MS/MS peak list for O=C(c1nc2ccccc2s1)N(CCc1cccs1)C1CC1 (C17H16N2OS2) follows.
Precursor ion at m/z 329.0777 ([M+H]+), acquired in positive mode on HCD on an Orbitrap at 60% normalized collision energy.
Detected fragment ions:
big peaks (30-100%): 111.026 [C6H7S+]
mid-size peaks (5-30%): 67.054 [C5H7+]	95.049 [C6H7O+]	134.006 [C7H4NS+]	138.037 [C7H8NS+]	152.016 [C7H6NOS+]	164.053 [C9H10NS+]
